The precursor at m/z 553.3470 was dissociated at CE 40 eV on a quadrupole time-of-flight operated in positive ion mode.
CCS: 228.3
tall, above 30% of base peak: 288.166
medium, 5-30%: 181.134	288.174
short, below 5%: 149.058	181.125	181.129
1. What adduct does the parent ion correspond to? [2M+Na]+
2. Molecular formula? C14H23N3O2
3. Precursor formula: C28H46N6NaO4+
4. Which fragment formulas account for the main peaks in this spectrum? 181.134 C10H17N2O+
5. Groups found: amide, alcohol, tertiary amine
6. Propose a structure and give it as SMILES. Cc1cc[nH]c1C(=O)N1CCCN(C(C)CO)CC1
